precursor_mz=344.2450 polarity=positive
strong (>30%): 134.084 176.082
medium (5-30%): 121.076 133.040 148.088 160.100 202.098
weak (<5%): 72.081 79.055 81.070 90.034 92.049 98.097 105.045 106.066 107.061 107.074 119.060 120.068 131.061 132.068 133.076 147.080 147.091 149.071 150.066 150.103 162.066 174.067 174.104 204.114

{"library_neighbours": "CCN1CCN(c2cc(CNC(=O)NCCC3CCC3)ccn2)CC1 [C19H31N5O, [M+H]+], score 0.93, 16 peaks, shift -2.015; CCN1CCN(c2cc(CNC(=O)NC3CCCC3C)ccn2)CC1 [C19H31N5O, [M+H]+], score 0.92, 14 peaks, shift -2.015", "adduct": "[M+H]+", "neutral_mass": "343.2372", "candidate_formulas": "C19H29N5O (+1.5 ppm), C16H30FN5O2 (-1.8 ppm), C11H30FN7O4 (+9.9 ppm); 12 CHNOPSFCl formulas within 10 ppm", "formula": "C19H29N5O", "fragments": "202.098 C11H12N3O+, 176.082 C9H10N3O+, 148.088 C8H10N3+, 134.084 C8H10N2+, 133.040 C7H5N2O+", "smiles": "CCN1CCN(c2cc(CNC(=O)NC3C=CCCC3)ccn2)CC1", "instrument": "Bruker timsTOF Pro 2", "collision_energy": "60 eV", "ccs": "194.5"}
